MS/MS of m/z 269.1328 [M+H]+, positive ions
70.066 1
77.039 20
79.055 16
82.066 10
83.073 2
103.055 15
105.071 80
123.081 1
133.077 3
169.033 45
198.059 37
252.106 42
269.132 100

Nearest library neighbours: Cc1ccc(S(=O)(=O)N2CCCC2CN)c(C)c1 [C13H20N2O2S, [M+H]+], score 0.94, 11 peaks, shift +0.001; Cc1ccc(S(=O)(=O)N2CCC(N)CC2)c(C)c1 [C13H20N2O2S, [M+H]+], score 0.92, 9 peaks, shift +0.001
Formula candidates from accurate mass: C8H15F3N6O (-1.6 ppm), C12H25ClO2S (-3.2 ppm), C13H20N2O2S (+3.6 ppm); 19 CHNOPSFCl formulas within 10 ppm
Formula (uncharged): C13H20N2O2S
Determine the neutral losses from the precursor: H3N (ammonia) to 252.106
Canonical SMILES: Cc1ccc(S(=O)(=O)N2CCC(CN)C2)cc1C
MS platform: Bruker timsTOF Pro 2
Energy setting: 20/40/60 eV combined
Collision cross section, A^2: 165.8
